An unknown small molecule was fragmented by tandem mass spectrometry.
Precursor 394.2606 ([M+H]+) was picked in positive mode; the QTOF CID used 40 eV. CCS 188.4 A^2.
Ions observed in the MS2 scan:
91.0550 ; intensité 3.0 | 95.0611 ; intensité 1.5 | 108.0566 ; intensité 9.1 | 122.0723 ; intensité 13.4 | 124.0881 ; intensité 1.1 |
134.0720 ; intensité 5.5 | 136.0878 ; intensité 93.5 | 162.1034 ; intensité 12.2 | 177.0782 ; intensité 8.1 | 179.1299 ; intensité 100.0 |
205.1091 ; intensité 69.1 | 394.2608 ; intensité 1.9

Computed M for [M+H]+: 394.2606 - 1.0073 = 393.2533
We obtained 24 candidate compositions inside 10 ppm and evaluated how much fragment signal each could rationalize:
C23H31N5O +1.2 ppm, 100%
C20H32FN5O2 -1.7 ppm, 100%
C21H36N3O2P -3.0 ppm, 100%
C22H35NO5 +4.6 ppm, 100%
The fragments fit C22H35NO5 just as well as C23H31N5O, but the true formula is C23H31N5O (+1.2 ppm, RDBE 11).
Product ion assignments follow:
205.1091 C10H13N4O+, loss of C13H19N
179.1299 C9H15N4+, loss of C14H17NO
177.0782 C8H9N4O+, loss of C15H23N
162.1034 C9H12N3+, loss of C14H20N2O
136.0878 C7H10N3+, loss of C16H22N2O
122.0723 C6H8N3+, loss of C17H24N2O
108.0566 C5H6N3+, loss of C18H26N2O
It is N-[(1-benzylcyclopentyl)methyl]-4-(pyridazin-3-yl)-1,4-diazepane-1-carboxamide, C23H31N5O; SMILES string O=C(NCC1(Cc2ccccc2)CCCC1)N1CCCN(c2cccnn2)CC1.
